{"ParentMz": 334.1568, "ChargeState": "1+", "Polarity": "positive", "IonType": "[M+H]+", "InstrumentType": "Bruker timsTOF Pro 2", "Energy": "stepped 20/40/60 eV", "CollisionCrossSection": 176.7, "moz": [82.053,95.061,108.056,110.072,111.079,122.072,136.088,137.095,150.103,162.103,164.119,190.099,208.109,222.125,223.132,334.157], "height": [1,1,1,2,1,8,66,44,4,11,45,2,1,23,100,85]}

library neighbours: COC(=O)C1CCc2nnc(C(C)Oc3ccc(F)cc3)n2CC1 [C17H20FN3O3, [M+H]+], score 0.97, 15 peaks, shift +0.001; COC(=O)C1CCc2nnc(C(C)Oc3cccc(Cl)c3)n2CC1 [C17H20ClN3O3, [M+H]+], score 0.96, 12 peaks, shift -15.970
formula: C17H20FN3O3
rdbe: 9
groups: ester, methoxy, benzene ring, aryl fluoride
smiles: COC(=O)C1CCc2nnc(C(C)Oc3ccccc3F)n2CC1
